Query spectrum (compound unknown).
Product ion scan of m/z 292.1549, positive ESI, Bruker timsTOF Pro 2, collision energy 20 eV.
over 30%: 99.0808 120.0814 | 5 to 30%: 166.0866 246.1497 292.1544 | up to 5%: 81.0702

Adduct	[M+H]+
Neutral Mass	291.1471
Precursor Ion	C16H22NO4+
Fragments	166.0866 C9H12NO2+; 120.0814 C8H10N+; 99.0808 C6H11O+
Diagnostic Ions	120.0814 = phenylalanine immonium
Formula	C16H21NO4
Rdbe	7
Groups	carboxylic acid; amide; benzene ring
Smiles	CC1CC(C)C(C(=O)NC(Cc2ccccc2)C(=O)O)O1
